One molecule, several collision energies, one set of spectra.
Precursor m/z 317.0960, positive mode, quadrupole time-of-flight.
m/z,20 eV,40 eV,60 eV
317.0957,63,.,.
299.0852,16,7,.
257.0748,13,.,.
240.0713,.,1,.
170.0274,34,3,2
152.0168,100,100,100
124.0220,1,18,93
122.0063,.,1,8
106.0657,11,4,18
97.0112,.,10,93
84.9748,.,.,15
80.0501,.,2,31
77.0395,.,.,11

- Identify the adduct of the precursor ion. [M+H]+
- Identify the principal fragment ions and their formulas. 299.0852 C16H15N2O2S+; 257.0748 C14H13N2OS+; 152.0168 C7H6NOS+; 124.0220 C6H6NS+; 106.0657 C7H8N+; 77.0395 C6H5+
- What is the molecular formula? C16H16N2O3S
- Structure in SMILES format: O=C(O)CCc1ccc(NC(=O)c2csc(C3CC3)n2)cc1
